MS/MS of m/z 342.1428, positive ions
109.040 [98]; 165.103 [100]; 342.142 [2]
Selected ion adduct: [M+H]+. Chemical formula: C16H18F3N3O2. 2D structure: CCC(C)n1nc(C(=O)Nc2ccc(F)cc2OC(F)F)cc1C. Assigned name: 1-(butan-2-yl)-N-[2-(difluoromethoxy)-4-fluorophenyl]-5-methyl-1H-pyrazole-3-carboxamide. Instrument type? Bruker timsTOF Pro 2. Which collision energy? stepped 20/40/60 eV. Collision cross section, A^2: 179.8.
